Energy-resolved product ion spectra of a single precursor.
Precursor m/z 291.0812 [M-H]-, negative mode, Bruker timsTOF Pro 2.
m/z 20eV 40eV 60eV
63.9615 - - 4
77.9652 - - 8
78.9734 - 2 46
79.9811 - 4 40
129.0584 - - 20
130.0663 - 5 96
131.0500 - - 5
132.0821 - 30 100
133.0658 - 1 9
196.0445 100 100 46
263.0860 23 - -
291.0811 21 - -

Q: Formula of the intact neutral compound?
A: C14H16N2O3S
Q: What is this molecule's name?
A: N-[2-(1,2-oxazol-4-yl)ethyl]-2,3-dihydro-1H-indene-5-sulfonamide
Q: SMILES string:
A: O=S(=O)(NCCc1cnoc1)c1ccc2c(c1)CCC2
